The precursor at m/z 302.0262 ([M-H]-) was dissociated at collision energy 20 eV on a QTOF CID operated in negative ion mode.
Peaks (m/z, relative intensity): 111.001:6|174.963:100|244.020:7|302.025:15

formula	C12H14ClNO4S
smiles	C1CC1CN(CC(=O)O)S(=O)(=O)c1ccc(Cl)cc1
